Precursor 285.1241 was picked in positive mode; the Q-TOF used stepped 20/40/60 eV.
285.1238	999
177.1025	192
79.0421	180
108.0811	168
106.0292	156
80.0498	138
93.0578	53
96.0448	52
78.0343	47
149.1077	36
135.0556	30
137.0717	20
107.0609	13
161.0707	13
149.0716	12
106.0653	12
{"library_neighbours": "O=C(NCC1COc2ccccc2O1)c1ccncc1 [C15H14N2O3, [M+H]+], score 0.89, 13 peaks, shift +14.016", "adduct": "[M+H]+", "candidate_formulas": "C10H22Cl2N4O (-0.9 ppm), C16H16N2O3 (+2.6 ppm), C11H16F4N2O2 (+7.2 ppm); 31 CHNOPSFCl formulas within 10 ppm", "formula": "C16H16N2O3", "fragments": "177.1025 C10H13N2O+; 106.0292 C6H4NO+; 79.0421 C5H5N+", "rdbe": "10", "groups": "amide; benzene ring; pyridine", "smiles": "CN(CC1COc2ccccc2O1)C(=O)c1ccncc1"}
